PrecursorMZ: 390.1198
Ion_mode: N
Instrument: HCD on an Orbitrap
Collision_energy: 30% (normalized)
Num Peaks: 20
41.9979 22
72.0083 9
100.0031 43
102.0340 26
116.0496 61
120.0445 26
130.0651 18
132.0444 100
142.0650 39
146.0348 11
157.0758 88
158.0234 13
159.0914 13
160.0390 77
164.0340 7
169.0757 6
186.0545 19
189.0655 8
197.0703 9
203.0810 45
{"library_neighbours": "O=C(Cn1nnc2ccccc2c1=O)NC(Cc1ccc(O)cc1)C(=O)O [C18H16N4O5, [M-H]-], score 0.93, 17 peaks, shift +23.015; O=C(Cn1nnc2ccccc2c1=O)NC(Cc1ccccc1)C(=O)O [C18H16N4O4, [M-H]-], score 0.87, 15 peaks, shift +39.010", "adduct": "[M-H]-", "formula": "C20H17N5O4", "diagnostic_ions": "41.9979 = cyanate", "smiles": "O=C(Cn1nnc2ccccc2c1=O)NC(Cc1c[nH]c2ccccc12)C(=O)O"}
